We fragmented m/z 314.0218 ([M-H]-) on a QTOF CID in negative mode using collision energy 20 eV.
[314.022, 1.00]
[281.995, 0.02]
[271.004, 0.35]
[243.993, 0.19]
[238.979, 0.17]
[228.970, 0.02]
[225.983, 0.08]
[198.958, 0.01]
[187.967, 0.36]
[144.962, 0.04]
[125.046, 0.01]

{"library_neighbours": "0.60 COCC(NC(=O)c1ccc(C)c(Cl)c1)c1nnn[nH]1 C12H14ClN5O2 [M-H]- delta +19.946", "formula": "C11H11Cl2N5O2", "groups": "amide; methoxy; benzene ring; aryl chloride", "name": "3,5-dichloro-N-[2-methoxy-1-(1H-1,2,3,4-tetrazol-5-yl)ethyl]benzamide", "smiles": "c1c(Cl)cc(C(=O)NC(COC)c2nnn[nH]2)cc1Cl"}
